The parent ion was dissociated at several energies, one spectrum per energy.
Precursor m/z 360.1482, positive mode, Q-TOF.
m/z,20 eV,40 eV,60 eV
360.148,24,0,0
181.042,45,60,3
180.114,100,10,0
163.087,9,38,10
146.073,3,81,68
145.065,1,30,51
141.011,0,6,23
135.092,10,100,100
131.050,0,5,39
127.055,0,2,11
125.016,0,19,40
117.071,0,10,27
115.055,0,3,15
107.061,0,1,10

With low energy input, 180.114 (C9H14N3O+) is the prominent product ion; with high energy input, 135.092 (C8H11N2+) is.
- So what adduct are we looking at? [M+H]+
- Write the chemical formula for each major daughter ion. 181.042 C10H10ClO+, 180.114 C9H14N3O+, 163.087 C9H11N2O+, 145.065 C10H9O+, 141.011 C7H6ClO+, 135.092 C8H11N2+, 131.050 C9H7O+, 127.055 C10H7+
- What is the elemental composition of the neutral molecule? C19H22ClN3O2
- Give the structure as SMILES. N(C(=O)Cc1n[nH]c2c1CCCC2)C1CCCOc2c(Cl)cccc21
